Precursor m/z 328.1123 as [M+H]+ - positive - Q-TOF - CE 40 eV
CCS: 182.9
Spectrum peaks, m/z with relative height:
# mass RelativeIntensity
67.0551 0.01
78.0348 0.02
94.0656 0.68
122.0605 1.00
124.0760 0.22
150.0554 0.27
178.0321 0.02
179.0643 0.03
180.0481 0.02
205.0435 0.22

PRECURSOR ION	C17H18N3O2S+
FORMULA	C17H17N3O2S
NAME	2-cyclopropyl-N-(4,6-dimethyl-1,3-benzothiazol-2-yl)-4-methyl-1,3-oxazole-5-carboxamide
SMILES	C1CC1c1nc(C)c(C(=O)Nc2nc3c(C)cc(C)cc3s2)o1
